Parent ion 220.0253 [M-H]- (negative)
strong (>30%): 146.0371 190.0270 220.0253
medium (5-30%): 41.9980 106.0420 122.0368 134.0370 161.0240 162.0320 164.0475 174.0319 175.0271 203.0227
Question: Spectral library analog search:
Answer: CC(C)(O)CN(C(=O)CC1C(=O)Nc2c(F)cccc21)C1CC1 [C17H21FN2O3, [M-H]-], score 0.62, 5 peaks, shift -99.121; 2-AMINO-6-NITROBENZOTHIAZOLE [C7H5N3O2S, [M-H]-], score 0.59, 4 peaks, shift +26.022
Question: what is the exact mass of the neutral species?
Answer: 221.0324
Question: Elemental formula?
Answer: C10H7NO5
Question: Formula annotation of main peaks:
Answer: 203.0227 C10H5NO4-; 190.0270 C10H6O4-; 174.0319 C10H6O3-; 146.0371 C9H6O2-; 134.0370 C8H6O2-
Question: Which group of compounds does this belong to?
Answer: Phenylpropanoids and polyketides / Coumarins and derivatives
Question: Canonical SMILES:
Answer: Oc1ccc2c(C)cc(=O)oc2c1[N+](=O)[O-]
Question: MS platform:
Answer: Orbitrap ID-X
Question: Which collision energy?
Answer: NCE 45%
